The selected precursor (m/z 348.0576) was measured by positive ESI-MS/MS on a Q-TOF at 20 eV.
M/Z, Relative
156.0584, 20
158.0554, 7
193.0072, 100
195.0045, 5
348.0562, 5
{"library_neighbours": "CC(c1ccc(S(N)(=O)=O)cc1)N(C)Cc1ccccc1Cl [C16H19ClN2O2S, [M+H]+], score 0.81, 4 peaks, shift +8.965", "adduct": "[M+H]+", "neutral_mass": "347.0495", "formula": "C16H14ClN3O2S", "fragments": "193.0072 C8H5N2O2S+", "rdbe": "11", "groups": "amide; nitrile; thioether; benzene ring; pyridine; aryl chloride", "smiles": "CSc1[nH]c(=O)c(C(=O)N(C)c2ccc(C)c(Cl)c2)cc1C#N"}
